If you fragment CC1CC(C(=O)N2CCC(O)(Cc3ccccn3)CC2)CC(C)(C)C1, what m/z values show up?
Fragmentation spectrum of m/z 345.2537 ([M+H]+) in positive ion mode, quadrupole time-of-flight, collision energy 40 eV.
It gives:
69.071; 13 = C5H9+ / 83.087; 11 = C6H11+ / 125.133; 15 = C9H17+ / 130.066; 8 = C9H8N+ / 131.074; 7 = C9H9N+ / 146.097; 100 = C10H12N+ / 158.097; 86 = C11H12N+ / 175.124; 15 = C11H15N2+
